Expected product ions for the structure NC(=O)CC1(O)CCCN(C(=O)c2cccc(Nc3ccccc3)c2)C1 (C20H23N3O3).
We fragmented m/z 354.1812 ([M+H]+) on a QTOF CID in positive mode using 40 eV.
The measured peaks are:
SHORT (up to 5%): 141.102
MEDIUM (5 to 30%): 96.081 167.073
TALL (over 30%): 168.081 196.076
CCS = 187.8
